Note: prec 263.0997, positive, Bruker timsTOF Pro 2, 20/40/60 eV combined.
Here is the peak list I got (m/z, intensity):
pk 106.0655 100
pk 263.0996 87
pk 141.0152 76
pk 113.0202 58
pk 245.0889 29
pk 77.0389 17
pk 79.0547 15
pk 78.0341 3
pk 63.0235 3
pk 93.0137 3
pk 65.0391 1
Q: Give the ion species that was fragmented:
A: [M+H]+
Q: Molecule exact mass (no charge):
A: 262.0918
Q: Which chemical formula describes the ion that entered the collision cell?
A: C14H13F2N2O+
Q: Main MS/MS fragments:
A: 245.0889 C14H11F2N2+, 141.0152 C7H3F2O+, 113.0202 C6H3F2+, 106.0655 C7H8N+, 77.0389 C6H5+
Q: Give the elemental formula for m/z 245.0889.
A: C14H11F2N2+
Q: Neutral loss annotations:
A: H2O (water) to 245.0889
Q: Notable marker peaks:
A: 77.0389 = phenyl
Q: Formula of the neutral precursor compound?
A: C14H12F2N2O
Q: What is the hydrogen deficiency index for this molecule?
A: 9
Q: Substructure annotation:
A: amide, benzene ring, pyridine, aryl fluoride
Q: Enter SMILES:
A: Cc1cccnc1CNC(=O)c1cccc(F)c1F
